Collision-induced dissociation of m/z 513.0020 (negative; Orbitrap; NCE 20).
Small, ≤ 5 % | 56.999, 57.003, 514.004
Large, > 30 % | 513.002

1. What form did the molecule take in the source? [M-H]-
2. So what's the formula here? C18H18N4O6S4
3. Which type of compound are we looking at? Benzothiazoles
4. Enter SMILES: CCn1c(=NN=c2sc3cc(S(=O)(=O)O)ccc3n2CC)sc2cc(S(=O)(=O)O)ccc21
5. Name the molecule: ABTS
